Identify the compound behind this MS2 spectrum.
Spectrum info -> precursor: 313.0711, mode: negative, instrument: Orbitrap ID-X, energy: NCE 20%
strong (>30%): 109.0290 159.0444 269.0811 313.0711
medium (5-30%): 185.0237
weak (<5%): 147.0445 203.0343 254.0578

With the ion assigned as [M-H]-, the free molecule has mass 313.0711 + 1.0073 = 314.0784.
Entry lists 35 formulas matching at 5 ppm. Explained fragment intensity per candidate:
C9H18N2O8S 0.0 ppm, 98%
C11H15N4O5P +1.2 ppm, 100%
C15H16F2O3S -1.4 ppm, 100%
C17H14O6 -2.1 ppm, 100%
C8H16FN4O6P -2.5 ppm, 100%
Candidate C17H14O6 preferred (-2.1 ppm, RDBE 11); candidates such as C11H15N4O5P achieve the same coverage only with more heteroatom kinds.
Sub-formulas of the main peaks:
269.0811 C16H13O4-, loss of carbon dioxide (CO2)
203.0343 C11H7O4-, loss of C6H6O2
185.0237 C11H5O3-, loss of C6H8O3
159.0444 C10H7O2-, loss of C7H6O4
147.0445 C9H7O2-, loss of C8H6O4
109.0290 C6H5O2-, loss of C11H8O4
Substructures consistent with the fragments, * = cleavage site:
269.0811 *C=Cc1ccc(O)c(O)c1C=Cc1ccc(O)c(O)c1
203.0343 *C=Cc1c(C=CC(=O)O)ccc(O)c1O
159.0444 *C=Cc1ccc(O)c(O)c1C=C*
109.0290 *c1ccc(O)c(O)c1
The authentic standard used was salvianolic acid F, C17H14O6, SMILES O=C(O)C=Cc1ccc(O)c(O)c1C=Cc1ccc(O)c(O)c1.
Chemical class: Phenylpropanoids and polyketides > Stilbenes
